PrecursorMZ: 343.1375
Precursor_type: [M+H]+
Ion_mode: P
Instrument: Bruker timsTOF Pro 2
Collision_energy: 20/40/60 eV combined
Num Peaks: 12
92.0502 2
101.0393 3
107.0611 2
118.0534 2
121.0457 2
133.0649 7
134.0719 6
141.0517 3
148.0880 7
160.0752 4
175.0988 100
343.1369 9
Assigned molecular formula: C18H16F2N4O
Can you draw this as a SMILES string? c1cc(F)cc(CCC(=O)Nc2ccccc2-c2nncn2C)c1F
